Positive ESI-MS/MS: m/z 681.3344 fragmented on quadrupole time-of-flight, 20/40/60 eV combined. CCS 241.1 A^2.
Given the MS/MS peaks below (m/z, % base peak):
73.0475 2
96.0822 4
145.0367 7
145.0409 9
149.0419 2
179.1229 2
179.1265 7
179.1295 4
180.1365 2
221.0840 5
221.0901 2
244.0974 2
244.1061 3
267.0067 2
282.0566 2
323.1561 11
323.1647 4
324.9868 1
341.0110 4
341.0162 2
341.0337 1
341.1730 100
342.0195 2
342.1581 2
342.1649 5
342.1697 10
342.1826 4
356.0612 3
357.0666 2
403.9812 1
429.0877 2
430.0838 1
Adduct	[2M+H]+
Formula	C17H20N6O2
Fragments	341.1730 C17H21N6O2+; 179.1295 C9H15N4+; 145.0409 C8H5N2O+; 96.0822 C6H10N+
Groups	amide; alcohol; benzene ring; piperidine; pyrazole
Smiles	Cn1cnnc1CC1(O)CCCN(C(=O)c2cccc3cn[nH]c23)C1
